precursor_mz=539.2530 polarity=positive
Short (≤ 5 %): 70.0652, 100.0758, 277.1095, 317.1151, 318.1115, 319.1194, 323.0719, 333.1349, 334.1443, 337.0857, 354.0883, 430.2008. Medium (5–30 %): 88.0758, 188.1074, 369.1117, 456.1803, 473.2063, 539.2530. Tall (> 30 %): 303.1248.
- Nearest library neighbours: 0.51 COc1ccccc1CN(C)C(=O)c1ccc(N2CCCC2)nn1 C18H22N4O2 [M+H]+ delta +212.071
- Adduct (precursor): [M+H]+
- What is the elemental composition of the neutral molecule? C28H35ClN6O3
- What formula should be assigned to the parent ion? C28H36ClN6O3+
- Write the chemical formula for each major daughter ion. 473.2063 C23H30ClN6O3+; 456.1803 C23H27ClN5O3+; 369.1117 C19H18ClN4O2+; 303.1248 C18H15N4O+; 88.0758 C4H10NO+
- Which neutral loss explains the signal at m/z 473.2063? C5H6
- Do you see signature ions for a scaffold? 100.0758 = methylene-morpholinium
- What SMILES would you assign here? c1(Nc2ccc3c(c2OC)CCC(N2CCOCC2)CC3)ncc(Cl)c(NC2C3C=CC(C3)C2C(N)=O)n1
- MS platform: Orbitrap ID-X
- Which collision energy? stepped or merged NCE 20/30/60
